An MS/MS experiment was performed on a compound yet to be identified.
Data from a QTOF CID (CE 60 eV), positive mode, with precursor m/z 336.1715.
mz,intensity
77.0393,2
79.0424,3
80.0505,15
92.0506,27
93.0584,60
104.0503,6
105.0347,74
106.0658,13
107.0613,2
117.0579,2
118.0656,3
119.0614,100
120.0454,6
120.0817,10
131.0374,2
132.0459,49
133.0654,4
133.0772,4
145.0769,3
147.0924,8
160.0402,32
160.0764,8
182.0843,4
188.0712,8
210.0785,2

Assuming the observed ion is [M+H]+, M is 336.1715 - 1.0073 = 335.1642 Da.
Of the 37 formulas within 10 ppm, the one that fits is C20H21N3O2 (+2.5 ppm, RDBE 12).
Product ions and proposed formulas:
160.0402 C9H6NO2+, loss of C11H16N2
132.0459 C8H6NO+, loss of C12H16N2O
119.0614 C7H7N2+, loss of C13H15NO2
106.0658 C7H8N+, loss of C13H14N2O2
93.0584 C6H7N+, loss of C14H15N2O2
92.0506 C6H6N+, loss of C14H16N2O2
80.0505 C5H6N+, loss of C15H16N2O2
The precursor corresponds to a C20H21N3O2 species with structure CCOc1ccc2cc(C(=O)N(Cc3ccncc3)C3CC3)[nH]c2c1.
